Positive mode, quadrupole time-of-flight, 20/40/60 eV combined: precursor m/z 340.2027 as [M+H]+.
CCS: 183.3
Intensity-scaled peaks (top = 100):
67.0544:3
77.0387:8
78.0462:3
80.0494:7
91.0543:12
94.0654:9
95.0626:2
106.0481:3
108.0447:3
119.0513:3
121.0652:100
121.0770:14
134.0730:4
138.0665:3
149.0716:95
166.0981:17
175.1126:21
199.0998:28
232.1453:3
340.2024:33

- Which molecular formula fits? C20H25N3O2
- Anyone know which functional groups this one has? amide; methoxy; benzene ring; pyrazole
- Connectivity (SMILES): n1c(C2CC2)c(C(=O)NCC2(c3ccc(OC)cc3)CCC2)cn1C
- Give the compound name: 3-cyclopropyl-N-{[1-(4-methoxyphenyl)cyclobutyl]methyl}-1-methyl-1H-pyrazole-4-carboxamide
